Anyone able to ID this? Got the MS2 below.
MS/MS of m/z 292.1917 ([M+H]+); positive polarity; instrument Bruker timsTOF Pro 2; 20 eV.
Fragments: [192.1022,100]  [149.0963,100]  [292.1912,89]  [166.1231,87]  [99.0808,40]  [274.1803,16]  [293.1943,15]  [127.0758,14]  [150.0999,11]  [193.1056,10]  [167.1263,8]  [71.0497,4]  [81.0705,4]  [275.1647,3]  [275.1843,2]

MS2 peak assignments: 192.1022 C11H14NO2+; 166.1231 C10H16NO+; 149.0963 C10H13O+. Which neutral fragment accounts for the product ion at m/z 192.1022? C6H12O. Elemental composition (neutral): C17H25NO3. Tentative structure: COc1cc(CCNC(=O)C2CCCOC2C)ccc1C. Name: N-[2-(3-methoxy-4-methylphenyl)ethyl]-2-methyloxane-3-carboxamide.
